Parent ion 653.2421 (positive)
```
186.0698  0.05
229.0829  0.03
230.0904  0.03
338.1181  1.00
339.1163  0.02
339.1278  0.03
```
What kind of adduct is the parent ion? [2M+Na]+
Molecule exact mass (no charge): 315.1271
Based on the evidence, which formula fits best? C18H18FNO3
Instrument: Bruker timsTOF Pro 2
CE: 60 eV
Collision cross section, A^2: 264.8
